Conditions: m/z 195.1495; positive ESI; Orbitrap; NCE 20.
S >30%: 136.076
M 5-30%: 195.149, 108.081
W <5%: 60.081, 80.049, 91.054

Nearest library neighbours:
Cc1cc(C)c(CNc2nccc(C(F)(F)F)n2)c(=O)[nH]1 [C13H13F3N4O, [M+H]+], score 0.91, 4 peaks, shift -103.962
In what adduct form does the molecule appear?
[M]+
Which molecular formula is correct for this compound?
C11H19N2O+
Which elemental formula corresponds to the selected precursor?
C11H19N2O+
What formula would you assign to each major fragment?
136.076 C8H10NO+, 108.081 C7H10N+
Class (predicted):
N-alkylpyrrolidines
Which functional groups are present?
lactam, quaternary ammonium, alkyne
What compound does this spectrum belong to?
Oxotremorine M
Inferred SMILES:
C[N+](C)(C)CC#CCN1CCCC1=O
